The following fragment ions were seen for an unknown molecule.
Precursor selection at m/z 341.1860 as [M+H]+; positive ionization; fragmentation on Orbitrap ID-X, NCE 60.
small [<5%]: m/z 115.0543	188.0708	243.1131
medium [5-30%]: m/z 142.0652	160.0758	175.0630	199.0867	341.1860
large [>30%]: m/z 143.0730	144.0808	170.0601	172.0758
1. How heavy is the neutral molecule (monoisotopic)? 340.1787
2. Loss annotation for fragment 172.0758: C9H15NO2
3. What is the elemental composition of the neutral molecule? C20H24N2O3
4. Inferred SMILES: Cc1ccc2cc(C(=O)N3CC(C)OC4(CCOCC4)C3)ccc2n1
